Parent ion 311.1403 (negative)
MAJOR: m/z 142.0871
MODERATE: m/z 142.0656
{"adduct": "[M-H]-", "neutral_mass": "312.1474", "candidate_formulas": "C18H20N2O3 (+0.6 ppm), C8H18F2N8O3 (+1.9 ppm), C14H26ClFO4 (-8.9 ppm); 38 CHNOPSFCl formulas within 10 ppm", "formula": "C18H20N2O3", "smiles": "CC1CN(C(=O)c2c[nH]cc2-c2ccccc2)CC1(C)C(=O)O", "name": "(3S,4S)-3,4-dimethyl-1-(4-phenyl-1H-pyrrole-3-carbonyl)pyrrolidine-3-carboxylic acid", "instrument": "Bruker timsTOF Pro 2", "collision_energy": "40 eV", "ccs": "197.0"}
